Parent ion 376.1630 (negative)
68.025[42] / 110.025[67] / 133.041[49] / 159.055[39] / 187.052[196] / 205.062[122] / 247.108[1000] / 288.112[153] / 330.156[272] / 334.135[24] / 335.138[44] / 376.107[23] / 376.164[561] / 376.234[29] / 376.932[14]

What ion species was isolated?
[M+HCOO]-
What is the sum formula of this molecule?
C16H21N5O3
Proposed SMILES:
CC(C)Oc1ncccc1C(=O)N1CCC(O)(Cn2ccnn2)C1
Instrument:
Bruker timsTOF Pro 2
CE:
20 eV
CCS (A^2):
187.7
